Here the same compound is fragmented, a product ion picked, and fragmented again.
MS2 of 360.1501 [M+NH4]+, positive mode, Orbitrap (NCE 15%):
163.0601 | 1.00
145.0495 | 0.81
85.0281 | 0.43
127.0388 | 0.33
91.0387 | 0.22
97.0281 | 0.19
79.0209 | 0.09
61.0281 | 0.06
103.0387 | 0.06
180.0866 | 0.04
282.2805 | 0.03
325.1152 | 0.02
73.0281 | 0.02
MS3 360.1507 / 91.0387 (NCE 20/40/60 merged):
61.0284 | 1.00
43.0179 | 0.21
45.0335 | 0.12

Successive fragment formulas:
C12H26NO11+, minus C9H19NO8 gives C3H7O3+
Formula: C12H22O11
Class: Lipids and lipid-like molecules > Fatty Acyls > Fatty acyl glycosides
Smiles: O=CC(O)C(O)C(O)C(O)COC1OC(CO)C(O)C(O)C1O
Name: Melibiose, pure
